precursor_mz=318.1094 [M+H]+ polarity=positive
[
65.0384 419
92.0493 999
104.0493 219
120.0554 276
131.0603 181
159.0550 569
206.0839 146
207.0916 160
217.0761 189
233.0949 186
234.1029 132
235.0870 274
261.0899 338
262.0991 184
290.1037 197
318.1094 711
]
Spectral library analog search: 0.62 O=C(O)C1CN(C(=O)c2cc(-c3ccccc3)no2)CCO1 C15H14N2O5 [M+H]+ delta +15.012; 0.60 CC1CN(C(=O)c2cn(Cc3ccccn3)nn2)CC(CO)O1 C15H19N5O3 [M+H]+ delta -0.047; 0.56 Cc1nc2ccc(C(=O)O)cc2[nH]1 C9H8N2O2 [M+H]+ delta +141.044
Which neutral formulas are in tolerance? C10H18F3N3O3S (+0.1 ppm), C16H11N7O (-1.2 ppm), C13H20NO6P (-2.2 ppm), C14H20ClNO5 (-2.8 ppm), C11H11F4N7 (+2.9 ppm); 23 CHNOPSFCl formulas within 5 ppm
Neutral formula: C16H11N7O
SMILES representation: c1ccc(C=Nn2nnc3c(cnn3-c3ccccc3)c2=O)cn1
Instrument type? Orbitrap ID-X
Collision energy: stepped or merged NCE 20/30/60
